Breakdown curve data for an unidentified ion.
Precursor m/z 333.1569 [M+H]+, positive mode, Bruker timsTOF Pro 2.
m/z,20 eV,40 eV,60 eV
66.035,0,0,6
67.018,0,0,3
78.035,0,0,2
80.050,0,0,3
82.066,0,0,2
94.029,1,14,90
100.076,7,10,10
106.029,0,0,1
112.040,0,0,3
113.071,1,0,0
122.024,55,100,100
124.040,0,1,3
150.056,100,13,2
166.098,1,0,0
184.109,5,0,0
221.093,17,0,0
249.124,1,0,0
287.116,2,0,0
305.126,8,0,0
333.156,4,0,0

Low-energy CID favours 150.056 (C8H8NO2+), whereas high-energy CID favours 122.024 (C6H4NO2+).
- Best-fit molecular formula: C16H20N4O4
- Best-matching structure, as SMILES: c1ccc(C(=O)N2CCOC(C)C2c2nc(C)no2)c(OCC)n1
